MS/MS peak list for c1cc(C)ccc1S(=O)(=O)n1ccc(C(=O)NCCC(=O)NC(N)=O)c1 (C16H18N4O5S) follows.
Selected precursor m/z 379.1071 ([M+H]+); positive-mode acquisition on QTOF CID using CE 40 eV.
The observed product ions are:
# LARGE, above 30% of base peak
91.0544 [C7H7+] 155.0165 [C7H7O2S+] 248.0377 [C12H10NO3S+]
# MEDIUM, 5-30%
157.0131
# SMALL, below 5%
250.0364 119.0604 [C7H7N2+]
